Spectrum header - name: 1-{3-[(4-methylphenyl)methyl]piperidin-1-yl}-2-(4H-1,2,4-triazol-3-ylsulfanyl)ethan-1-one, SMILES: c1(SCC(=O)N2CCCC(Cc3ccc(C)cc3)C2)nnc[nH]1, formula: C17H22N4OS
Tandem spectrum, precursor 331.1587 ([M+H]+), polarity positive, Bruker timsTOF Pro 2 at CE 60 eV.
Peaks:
70.0400 / 185 C2H4N3+
77.0387 / 71 C6H5+
79.0544 / 104 C6H7+
84.9855 / 22 C2HN2S+
91.0544 / 123 C7H7+
103.0544 / 78 C8H7+
105.0700 / 1000 C8H9+
114.0123 / 938 C3H4N3S+
115.0546 / 28 C9H7+
116.0620 / 50 C9H8+
117.0694 / 32 C9H9+
119.0859 / 72 C9H11+
129.0696 / 51 C10H9+
130.0773 / 34 C10H10+
131.0858 / 260 C10H11+
143.0856 / 35 C11H11+
145.1017 / 46 C11H13+
190.1591 / 31 C13H20N+
Collision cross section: 179.4
